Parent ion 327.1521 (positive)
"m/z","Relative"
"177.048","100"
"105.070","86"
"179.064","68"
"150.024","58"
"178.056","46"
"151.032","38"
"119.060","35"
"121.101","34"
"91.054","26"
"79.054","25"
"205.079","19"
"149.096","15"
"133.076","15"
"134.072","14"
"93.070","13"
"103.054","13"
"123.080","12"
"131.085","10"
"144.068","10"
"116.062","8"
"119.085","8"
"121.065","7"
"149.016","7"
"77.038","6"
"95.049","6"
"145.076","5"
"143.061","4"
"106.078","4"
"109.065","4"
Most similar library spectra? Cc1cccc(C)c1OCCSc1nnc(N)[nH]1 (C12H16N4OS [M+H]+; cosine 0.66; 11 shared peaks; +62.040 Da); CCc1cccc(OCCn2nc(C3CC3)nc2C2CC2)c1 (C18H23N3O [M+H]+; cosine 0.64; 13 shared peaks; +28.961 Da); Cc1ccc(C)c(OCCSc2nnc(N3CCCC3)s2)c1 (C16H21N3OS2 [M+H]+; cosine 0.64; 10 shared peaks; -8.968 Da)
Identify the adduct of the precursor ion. [M+H]+
Formula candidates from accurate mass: C17H24FO3P (+0.3 ppm), C11H26N4O3S2 (+0.6 ppm), C19H22N2OS (-1.4 ppm), C14H25F2O4P (-3.2 ppm); 19 CHNOPSFCl formulas within 5 ppm
Suggest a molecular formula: C19H22N2OS
What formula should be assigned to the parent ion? C19H23N2OS+
Can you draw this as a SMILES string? CCn1c(SCCOc2ccc(C)c(C)c2)nc2ccccc21
Instrument: Orbitrap ID-X
Energy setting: 60% (normalized)
